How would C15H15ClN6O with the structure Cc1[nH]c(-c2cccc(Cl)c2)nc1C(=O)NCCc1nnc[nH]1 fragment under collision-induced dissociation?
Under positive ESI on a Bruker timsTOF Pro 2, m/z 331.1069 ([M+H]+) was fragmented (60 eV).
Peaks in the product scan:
219.032:50 178.006:86 164.027:100 150.011:45 138.011:43 137.016:26 123.000:21 96.056:30
